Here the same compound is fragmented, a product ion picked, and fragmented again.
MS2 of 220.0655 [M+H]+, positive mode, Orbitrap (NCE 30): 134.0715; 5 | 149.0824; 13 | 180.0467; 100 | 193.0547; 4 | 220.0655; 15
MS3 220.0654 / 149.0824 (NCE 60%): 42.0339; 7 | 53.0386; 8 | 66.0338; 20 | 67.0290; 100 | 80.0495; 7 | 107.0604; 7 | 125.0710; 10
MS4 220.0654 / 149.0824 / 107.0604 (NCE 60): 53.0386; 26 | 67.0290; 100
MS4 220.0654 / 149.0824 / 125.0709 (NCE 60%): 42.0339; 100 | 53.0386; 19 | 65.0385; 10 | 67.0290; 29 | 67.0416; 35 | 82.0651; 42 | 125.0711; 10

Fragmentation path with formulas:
C9H10N5S+, minus C2HNS gives C7H9N4+, minus CH2N2 gives C6H7N2+
- From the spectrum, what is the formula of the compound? C9H9N5S
- What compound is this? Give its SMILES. Cc1cc(C)n2nc(SCC#N)nc2n1
